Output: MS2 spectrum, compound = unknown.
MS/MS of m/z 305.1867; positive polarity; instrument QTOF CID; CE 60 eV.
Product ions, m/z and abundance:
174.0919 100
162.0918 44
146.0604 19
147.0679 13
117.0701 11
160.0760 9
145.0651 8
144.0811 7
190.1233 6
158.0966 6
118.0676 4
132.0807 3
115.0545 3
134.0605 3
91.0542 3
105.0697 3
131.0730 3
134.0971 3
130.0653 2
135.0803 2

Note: [M+H]+ assumed; M = 305.1867 - 1.0073 = 304.1794 Da.
15 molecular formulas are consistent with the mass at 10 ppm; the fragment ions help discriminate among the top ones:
C17H24N2O3 +2.4 ppm, 99%
C15H21FN6 -5.8 ppm, 17%
C10H21FN8O2 +7.5 ppm, 55%
Final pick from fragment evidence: C17H24N2O3, at +2.4 ppm, RDBE 7.
Can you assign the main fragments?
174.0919 C11H12NO+, loss of C6H13NO2
162.0918 C10H12NO+, loss of C7H13NO2
147.0679 C9H9NO+, loss of C8H16NO2
146.0604 C9H8NO+, loss of C8H17NO2
117.0701 C9H9+, loss of C8H16N2O3
Interpreted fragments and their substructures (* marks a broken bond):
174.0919 *N1CCCc2c(C)ccc(OC)c21
ID: COc1ccc(C)c2c1N(CC(=O)N1CCOCC1)CCC2  FORMULA: C17H24N2O3
